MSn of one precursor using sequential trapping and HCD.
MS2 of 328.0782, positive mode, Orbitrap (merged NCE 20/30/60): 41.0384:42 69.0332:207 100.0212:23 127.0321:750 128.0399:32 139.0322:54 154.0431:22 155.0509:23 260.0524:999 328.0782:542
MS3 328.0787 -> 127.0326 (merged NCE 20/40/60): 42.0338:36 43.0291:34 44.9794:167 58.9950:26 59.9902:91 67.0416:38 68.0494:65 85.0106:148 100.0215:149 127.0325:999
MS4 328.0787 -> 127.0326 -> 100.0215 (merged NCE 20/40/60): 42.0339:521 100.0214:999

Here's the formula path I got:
C13H18N3O3S2+ -(C8H11NO3S)-> C5H7N2S+ -(CHN)-> C4H6NS+
Anyone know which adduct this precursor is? [M+H]+. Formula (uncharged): C13H17N3O3S2. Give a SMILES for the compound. N1(S(=O)(=O)C2CC2)CCc2nc(NC(=O)C3CC3)sc2C1.
